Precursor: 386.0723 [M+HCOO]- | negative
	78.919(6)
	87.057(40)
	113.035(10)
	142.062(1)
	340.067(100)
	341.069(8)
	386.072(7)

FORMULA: C14H20BrN3O2
NEUTRAL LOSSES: CH2O2 (formic acid from the adduct) to 340.067
SMILES: CNC(=O)CNC(=O)NCC(C)(C)c1cccc(Br)c1
INSTRUMENT: Bruker timsTOF Pro 2
COLLISION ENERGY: stepped 20/40/60 eV
CCS: 185.8
